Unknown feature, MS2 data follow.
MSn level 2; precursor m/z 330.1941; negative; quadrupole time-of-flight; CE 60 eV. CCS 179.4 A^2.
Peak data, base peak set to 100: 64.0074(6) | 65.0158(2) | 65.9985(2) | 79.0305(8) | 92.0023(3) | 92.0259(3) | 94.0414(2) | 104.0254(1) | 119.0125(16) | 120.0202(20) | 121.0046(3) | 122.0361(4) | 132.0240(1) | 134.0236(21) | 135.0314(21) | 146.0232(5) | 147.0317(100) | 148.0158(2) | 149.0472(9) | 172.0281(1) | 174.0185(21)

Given [M-H]-, one obtains M = 330.1941 + 1.0073 = 331.2014 Da.
Taking C17H25N5O2 from the 16 candidates at 10 ppm (+1.7 ppm error, RDBE 8).
Formulas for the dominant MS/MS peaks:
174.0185 C7H2N4O2-, loss of C10H22N
149.0472 C6H5N4O-, loss of C11H19NO
147.0317 C6H3N4O-, loss of C11H21NO
135.0314 C5H3N4O-, loss of C12H21NO
120.0202 C5H2N3O-, loss of C12H22N2O
Fragment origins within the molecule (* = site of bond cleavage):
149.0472 *Cn1[nH]cc2c(=O)ncnc1-2
147.0317 *Cn1[nH]cc2c(=O)ncnc1-2
135.0314 *n1[nH]cc2c(=O)ncnc1-2
The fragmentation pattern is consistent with C(=O)(Cn1[nH]cc2c(=O)ncnc1-2)NCC1(CC(C)C)CCCC1, formula C17H25N5O2.
